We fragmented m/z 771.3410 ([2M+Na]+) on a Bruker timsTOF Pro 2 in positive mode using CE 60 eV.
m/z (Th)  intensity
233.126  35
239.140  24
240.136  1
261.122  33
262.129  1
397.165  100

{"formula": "C19H23FN4O3", "name": "N-ethyl-1-{3-[3-(4-fluorophenyl)-1,2,4-oxadiazol-5-yl]propanoyl}piperidine-3-carboxamide", "smiles": "C(CC(=O)N1CCCC(C(=O)NCC)C1)c1nc(-c2ccc(F)cc2)no1"}
